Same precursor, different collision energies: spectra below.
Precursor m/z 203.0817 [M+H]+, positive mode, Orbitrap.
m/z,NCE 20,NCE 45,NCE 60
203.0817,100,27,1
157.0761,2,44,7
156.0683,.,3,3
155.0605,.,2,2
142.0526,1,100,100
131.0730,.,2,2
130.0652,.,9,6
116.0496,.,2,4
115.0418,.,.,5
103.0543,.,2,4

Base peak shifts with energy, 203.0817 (C11H11N2O2+) first, then 142.0526 (C9H6N2+) at the top of the ramp.
Suggest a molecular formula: C11H10N2O2
Identify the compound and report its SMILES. Cn1cc(-c2ccccc2)nc1C(=O)O
